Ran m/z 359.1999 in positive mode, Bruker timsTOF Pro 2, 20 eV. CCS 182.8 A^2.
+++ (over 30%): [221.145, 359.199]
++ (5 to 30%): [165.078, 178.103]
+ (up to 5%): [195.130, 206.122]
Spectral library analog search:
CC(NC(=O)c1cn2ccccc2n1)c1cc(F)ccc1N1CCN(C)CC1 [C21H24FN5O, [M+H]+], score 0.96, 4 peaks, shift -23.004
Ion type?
[M+H]+
Mass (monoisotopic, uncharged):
358.1917
Formula:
C18H23FN6O
Degrees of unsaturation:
10
Structural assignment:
CC(NC(=O)c1nccnc1N)c1cc(F)ccc1N1CCN(C)CC1
Proposed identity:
3-amino-N-{1-[5-fluoro-2-(4-methylpiperazin-1-yl)phenyl]ethyl}pyrazine-2-carboxamide
